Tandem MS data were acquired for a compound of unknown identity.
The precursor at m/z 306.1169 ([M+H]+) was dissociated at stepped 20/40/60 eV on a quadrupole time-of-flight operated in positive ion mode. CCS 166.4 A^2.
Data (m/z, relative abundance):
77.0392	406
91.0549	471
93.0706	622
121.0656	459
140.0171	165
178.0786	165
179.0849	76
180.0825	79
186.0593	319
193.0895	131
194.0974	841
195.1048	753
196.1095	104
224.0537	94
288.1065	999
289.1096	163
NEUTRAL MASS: 305.1086
PRECURSOR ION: C16H20NO3S+
FRAGMENTS: 288.1065 C16H18NO2S+; 194.0974 C14H12N+; 93.0706 C7H9+
DIAGNOSTIC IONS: 91.0549 = benzyl/tropylium; 77.0392 = phenyl
FORMULA: C16H19NO3S
GROUPS: sulfone; alcohol; aniline nitrogen; benzene ring
SMILES: CCS(=O)(=O)c1ccccc1NCc1ccccc1CO
